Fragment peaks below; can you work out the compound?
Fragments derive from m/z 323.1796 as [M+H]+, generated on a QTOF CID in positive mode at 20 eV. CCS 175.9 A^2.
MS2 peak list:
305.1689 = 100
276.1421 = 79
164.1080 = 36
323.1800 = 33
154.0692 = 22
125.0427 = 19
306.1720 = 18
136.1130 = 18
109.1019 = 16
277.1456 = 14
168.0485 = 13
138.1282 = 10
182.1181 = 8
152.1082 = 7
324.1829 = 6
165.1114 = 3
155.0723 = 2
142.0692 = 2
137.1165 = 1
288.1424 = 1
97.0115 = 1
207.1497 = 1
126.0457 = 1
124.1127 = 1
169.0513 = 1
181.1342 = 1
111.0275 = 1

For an [M+H]+ ion, the uncharged species has mass 323.1796 - 1.0073 = 322.1723 Da.
A 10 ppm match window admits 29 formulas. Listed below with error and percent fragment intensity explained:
C14H27FN2O3S -1.0 ppm, 55%
C17H26N2O2S +2.6 ppm, 88%
C14H24F2N2O4 +5.9 ppm, 67%
C10H23FN8OS +7.3 ppm, 89%
C17H23FN2O3 +9.5 ppm, 72%
Fragment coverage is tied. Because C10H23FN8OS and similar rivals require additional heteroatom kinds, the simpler C17H26N2O2S is chosen (+2.6 ppm; RDBE 6).
Fragment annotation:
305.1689 C17H25N2OS+, loss of water (H2O)
276.1421 C16H22NOS+, loss of CH5NO
168.0485 C8H10NOS+, loss of C9H17NO
164.1080 C10H14NO+, loss of C7H13NOS
154.0692 C8H12NS+, loss of C9H15NO2
138.1282 C9H16N+, loss of C8H11NO2S
136.1130 C9H14N+, loss of C8H13NO2S
125.0427 C7H9S+, loss of C10H18N2O2
109.1019 C8H13+, loss of C9H14N2O2S
Putative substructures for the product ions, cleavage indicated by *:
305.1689 *C1(C2(C(=O)NC(C)Cc3cccs3)CCC2)CCNCC1
168.0485 *C(=O)NC(C)Cc1cccs1
164.1080 *C(=O)C1(C2(*)CCNCC2)CCC1
138.1282 *C1(C2(*)CCNCC2)CCC1
Structure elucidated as CC(Cc1cccs1)NC(=O)C1(C2(O)CCNCC2)CCC1; its formula is C17H26N2O2S.
